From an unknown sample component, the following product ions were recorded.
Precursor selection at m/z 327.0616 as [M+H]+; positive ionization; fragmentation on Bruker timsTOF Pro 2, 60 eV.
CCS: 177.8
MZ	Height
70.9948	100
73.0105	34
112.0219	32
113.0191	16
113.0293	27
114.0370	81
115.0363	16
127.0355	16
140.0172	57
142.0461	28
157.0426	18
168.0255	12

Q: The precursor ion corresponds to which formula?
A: C14H13F2N2O3S+
Q: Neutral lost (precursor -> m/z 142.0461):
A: C7H7NO3S
Q: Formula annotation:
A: C14H12F2N2O3S
Q: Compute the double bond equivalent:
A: 9
Q: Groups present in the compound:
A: carboxylic acid, amide, benzene ring, thiazole, aryl fluoride
Q: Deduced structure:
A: Cc1nc(C)c(C(=O)NC(C(=O)O)c2ccc(F)c(F)c2)s1
Q: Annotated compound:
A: 2-(3,4-difluorophenyl)-2-[(2,4-dimethyl-1,3-thiazol-5-yl)formamido]acetic acid
